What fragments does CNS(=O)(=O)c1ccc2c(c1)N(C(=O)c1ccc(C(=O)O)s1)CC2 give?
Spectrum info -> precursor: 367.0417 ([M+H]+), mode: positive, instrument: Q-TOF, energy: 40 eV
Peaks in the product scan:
HIGH | 154.980 168.012 210.038 228.049 271.030 272.037
MID | 110.990 144.045 156.978 200.054 223.087 226.033 254.027 284.061
LOW | 109.981 166.064 167.072 195.070 198.037 230.043
CCS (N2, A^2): 187.9
